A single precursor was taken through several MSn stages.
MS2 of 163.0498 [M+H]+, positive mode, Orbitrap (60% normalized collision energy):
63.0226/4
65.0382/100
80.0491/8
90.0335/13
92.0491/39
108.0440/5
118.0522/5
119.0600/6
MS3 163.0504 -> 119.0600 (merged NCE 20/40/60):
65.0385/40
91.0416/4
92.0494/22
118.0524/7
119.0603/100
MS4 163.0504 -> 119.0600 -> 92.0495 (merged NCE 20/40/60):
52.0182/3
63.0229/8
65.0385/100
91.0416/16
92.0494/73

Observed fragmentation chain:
C8H7N2O2+ -(CO2)-> C7H7N2+ -(CHN)-> C6H6N+
formula: C8H6N2O2
name: 1H-indazole-5-carboxylic Acid
smiles: c1n[nH]c2ccc(C(=O)O)cc12
